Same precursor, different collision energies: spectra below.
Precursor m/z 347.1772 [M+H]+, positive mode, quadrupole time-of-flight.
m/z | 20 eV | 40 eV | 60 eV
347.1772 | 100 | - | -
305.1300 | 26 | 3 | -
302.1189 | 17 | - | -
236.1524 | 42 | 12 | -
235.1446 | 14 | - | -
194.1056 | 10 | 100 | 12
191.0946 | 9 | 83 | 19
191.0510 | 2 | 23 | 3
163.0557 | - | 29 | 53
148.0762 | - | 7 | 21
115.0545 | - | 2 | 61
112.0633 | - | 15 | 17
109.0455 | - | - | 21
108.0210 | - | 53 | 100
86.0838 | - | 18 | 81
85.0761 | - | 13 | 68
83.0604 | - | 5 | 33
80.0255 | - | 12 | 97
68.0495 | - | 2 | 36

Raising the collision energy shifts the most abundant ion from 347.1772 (C19H24FN2O3+) to 108.0210 (C6H4O2+).
FORMULA: C19H23FN2O3
SMILES: CC1CN(C(=O)c2ccc(COc3ccccc3F)o2)CC1N(C)C
